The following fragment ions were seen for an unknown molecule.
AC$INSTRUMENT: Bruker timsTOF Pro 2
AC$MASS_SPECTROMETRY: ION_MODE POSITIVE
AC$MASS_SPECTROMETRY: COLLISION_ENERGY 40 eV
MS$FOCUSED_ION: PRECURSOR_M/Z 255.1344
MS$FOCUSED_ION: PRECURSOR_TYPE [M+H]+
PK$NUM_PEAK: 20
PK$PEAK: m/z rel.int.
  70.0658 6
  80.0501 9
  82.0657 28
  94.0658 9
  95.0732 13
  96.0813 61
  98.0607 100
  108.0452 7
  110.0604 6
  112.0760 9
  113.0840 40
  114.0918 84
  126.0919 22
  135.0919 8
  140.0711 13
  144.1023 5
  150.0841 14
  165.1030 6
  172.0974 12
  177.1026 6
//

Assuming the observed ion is [M+H]+, M is 255.1344 - 1.0073 = 254.1271 Da.
The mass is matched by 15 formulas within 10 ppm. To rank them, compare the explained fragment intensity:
C12H18N2O4 +1.8 ppm, 97%
C10H15FN6O -7.9 ppm, 94%
C10H20F2N2OS +2.7 ppm, 82%
C7H19ClN6O2 +5.2 ppm, 32%
C13H19FN2S +7.2 ppm, 32%
Selected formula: C12H18N2O4 (error +1.8 ppm, RDBE 5).
Explaining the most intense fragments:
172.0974 C8H14NO3+, loss of C4H5NO
140.0711 C7H10NO2+, loss of C5H9NO2
126.0919 C7H12NO+, loss of C5H7NO3
114.0918 C6H12NO+, loss of C6H7NO3
113.0840 C6H11NO+, loss of C6H8NO3
98.0607 C5H8NO+, loss of C7H11NO3
96.0813 C6H10N+, loss of C6H9NO4
95.0732 C6H9N+, loss of C6H10NO4
82.0657 C5H8N+, loss of C7H11NO4
For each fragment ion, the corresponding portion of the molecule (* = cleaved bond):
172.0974 *CN1CCCC1(COC)C(=O)O
126.0919 *CN1CCCC1(*)COC
114.0918 *N1CCCC1(*)COC
113.0840 *N1CCCC1(*)COC
Structure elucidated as COCC1(C(=O)O)CCCN1Cc1cc(C)on1; its formula is C12H18N2O4.
